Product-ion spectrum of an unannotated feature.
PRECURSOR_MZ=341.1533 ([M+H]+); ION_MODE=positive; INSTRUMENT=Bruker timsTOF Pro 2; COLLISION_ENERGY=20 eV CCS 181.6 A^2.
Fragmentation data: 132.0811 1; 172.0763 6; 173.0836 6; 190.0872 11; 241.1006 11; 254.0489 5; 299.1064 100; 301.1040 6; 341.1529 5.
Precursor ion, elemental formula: C16H25N2O4S+
Can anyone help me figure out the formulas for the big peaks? 299.1064 C13H19N2O4S+; 241.1006 C11H17N2O2S+; 190.0872 C11H12NO2+
Formula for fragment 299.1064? C13H19N2O4S+
What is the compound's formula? C16H24N2O4S
Key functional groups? amide, sulfonamide, benzene ring
SMILES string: CC(C)OCC(=O)N1CCCc2ccc(S(=O)(=O)N(C)C)cc21
